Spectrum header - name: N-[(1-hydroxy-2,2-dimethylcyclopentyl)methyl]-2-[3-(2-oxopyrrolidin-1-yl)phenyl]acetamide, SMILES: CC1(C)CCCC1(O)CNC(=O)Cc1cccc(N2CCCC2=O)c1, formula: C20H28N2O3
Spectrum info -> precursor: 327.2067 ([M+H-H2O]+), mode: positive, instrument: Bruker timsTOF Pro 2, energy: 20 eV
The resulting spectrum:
174.0923 (47) [C11H12NO+], 202.0871 (133) [C12H12NO2+], 214.0871 (21) [C13H12NO2+], 219.1137 (130) [C12H15N2O2+], 231.1134 (1000) [C13H15N2O2+], 327.2081 (328) [C20H27N2O2+]
